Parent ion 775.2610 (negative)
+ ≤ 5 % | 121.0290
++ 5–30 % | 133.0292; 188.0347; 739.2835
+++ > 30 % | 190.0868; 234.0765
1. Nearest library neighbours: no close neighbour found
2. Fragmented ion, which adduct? [M+Cl]-
3. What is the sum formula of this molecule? C37H48N4O8S2
4. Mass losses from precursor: ClH (hydrogen chloride) to 739.2835
5. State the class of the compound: Carboxylic acids and derivatives / Amino acids, peptides, and analogues
6. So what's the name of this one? Odevixibat
7. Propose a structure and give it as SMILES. CCCCC1(CCCC)CN(c2ccccc2)c2cc(SC)c(OCC(=O)NC(C(=O)NC(CC)C(=O)O)c3ccc(O)cc3)cc2S(=O)(=O)N1
8. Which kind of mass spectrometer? Orbitrap ID-X
9. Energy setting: NCE 20%
